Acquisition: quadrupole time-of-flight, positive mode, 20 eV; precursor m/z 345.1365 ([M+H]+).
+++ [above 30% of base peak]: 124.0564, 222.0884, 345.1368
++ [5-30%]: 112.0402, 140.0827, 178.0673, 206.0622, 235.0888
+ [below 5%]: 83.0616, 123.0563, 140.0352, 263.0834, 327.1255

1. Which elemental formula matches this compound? C17H17FN4O3
2. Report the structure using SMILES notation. O=C(NCc1nc(C2CC2)no1)C1CC(=O)N(c2ccc(F)cc2)C1
